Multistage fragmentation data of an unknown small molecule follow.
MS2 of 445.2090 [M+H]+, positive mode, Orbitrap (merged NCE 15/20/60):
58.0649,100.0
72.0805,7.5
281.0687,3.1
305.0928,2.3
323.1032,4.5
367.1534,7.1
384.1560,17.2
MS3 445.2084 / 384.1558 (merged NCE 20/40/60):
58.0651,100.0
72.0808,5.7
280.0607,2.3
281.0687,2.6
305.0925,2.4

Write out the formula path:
C22H29N4O6+, minus C2H7NO gives C20H22N3O5+
{"formula": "C22H28N4O6", "smiles": "C[N+](C)([O-])CCNc1ccc(NCC[N+](C)(C)[O-])c2c1C(=O)c1c(O)ccc(O)c1C2=O", "name": "Banoxantrone"}
